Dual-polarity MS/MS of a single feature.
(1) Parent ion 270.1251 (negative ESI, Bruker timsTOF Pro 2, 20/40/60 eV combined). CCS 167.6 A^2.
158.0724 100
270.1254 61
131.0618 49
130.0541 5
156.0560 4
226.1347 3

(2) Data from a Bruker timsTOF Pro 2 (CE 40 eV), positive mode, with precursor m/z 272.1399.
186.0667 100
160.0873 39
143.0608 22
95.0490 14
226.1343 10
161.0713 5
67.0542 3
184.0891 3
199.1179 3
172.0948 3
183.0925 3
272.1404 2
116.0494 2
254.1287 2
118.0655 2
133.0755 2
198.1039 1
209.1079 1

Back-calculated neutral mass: 271.1324 from 270.1251 as [M-H]-, 271.1326 from 272.1399 as [M+H]+.
Formula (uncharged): C15H17N3O2. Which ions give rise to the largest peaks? from the [M+H]+ precursor, 226.1343 C14H16N3+; 186.0667 C10H8N3O+; 160.0873 C9H10N3+; 143.0608 C9H7N2+; 95.0490 C6H7O+. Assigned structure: C(=O)(O)C1CCCC1Nc1ncnc2ccc(C)cc12. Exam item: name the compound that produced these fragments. rac-(1R,2S)-2-[(6-methylquinazolin-4-yl)amino]cyclopentane-1-carboxylic acid.
